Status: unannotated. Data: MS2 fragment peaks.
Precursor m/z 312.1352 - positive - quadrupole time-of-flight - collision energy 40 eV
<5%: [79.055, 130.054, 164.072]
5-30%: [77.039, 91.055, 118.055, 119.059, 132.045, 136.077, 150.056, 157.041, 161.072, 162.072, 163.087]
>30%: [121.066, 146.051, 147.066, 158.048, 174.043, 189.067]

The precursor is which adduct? [M+H]+. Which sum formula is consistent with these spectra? C17H17N3O3. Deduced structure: COc1cccc(Cc2noc(-c3noc4c3CCCC4)n2)c1.
